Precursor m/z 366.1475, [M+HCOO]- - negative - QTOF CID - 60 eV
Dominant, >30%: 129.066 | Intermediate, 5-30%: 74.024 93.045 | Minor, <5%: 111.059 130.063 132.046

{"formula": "C16H20FN3O3", "groups": "amide, urea, benzene ring, morpholine, aryl fluoride", "name": "N4-[(1r,3r)-3-(3-fluorophenyl)cyclobutyl]morpholine-2,4-dicarboxamide", "smiles": "NC(=O)C1CN(C(=O)NC2CC(c3cccc(F)c3)C2)CCO1"}
